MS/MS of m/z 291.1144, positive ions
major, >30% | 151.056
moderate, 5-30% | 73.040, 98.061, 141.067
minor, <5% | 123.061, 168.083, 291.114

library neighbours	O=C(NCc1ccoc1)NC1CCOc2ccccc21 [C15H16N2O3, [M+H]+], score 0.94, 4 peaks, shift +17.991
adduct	[M+H]+
candidate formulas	C15H15FN2O3 (+1.6 ppm), C12H22ClF3S (-4.0 ppm), C7H20ClFN6OS (-7.1 ppm), C13H14F4N2O (+10.0 ppm); 41 CHNOPSFCl formulas within 10 ppm
formula	C15H15FN2O3
smiles	O=C(NCc1ccoc1)NC1CCOc2ccc(F)cc21
name	1-(6-fluoro-3,4-dihydro-2H-1-benzopyran-4-yl)-3-[(furan-3-yl)methyl]urea
instrument	Bruker timsTOF Pro 2
collision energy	20 eV
ccs	161.4
